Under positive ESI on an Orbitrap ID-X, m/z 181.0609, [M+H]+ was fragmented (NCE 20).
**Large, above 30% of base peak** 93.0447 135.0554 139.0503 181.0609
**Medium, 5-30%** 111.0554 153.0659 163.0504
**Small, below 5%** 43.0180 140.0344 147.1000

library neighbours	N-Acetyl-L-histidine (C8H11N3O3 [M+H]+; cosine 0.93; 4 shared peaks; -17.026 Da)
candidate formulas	C8H8N2O3 (+0.7 ppm), C6H10F2N2S (+1.9 ppm)
formula	C8H8N2O3
name	6-Acetamidopicolinic acid
smiles	CC(=O)Nc1cccc(C(=O)O)n1
